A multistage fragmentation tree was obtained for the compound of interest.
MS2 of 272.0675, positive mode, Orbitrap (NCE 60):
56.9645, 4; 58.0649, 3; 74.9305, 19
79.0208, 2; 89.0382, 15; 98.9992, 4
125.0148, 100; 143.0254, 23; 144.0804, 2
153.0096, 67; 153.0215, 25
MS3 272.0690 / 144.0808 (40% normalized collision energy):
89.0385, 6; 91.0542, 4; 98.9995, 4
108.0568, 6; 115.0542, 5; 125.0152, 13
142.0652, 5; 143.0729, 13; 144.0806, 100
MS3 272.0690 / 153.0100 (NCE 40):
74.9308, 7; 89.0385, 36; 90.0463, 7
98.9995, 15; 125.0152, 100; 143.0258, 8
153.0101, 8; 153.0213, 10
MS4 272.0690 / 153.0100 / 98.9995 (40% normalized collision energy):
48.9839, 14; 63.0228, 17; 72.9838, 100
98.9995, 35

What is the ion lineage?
C12H15ClNO4+, minus C2H5ClO4 gives C10H10N+
C12H15ClNO4+, minus C4H9NO3 gives C8H6ClO+, minus C3H2O gives C5H4Cl+
Adduct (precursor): [M+H]+. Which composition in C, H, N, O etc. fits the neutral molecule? C12H14ClNO4. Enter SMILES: Cc1ccc(C(=O)NCC(C)(O)C(=O)O)cc1Cl.
